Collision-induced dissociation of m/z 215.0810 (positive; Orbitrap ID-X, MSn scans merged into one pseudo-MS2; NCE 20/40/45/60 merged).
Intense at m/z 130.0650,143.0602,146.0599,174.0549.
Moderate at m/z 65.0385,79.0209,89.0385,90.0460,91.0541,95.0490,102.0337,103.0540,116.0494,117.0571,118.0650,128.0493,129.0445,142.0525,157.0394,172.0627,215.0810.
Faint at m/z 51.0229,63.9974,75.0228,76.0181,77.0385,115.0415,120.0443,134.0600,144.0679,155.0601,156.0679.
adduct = [M+H-H2O]+
formula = C12H12N2O3
smiles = c1cc(C(=O)O)nn1-c1cc(C)ccc1OC
name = 1-(2-methoxy-5-methylphenyl)-1H-pyrazole-3-carboxylic acid
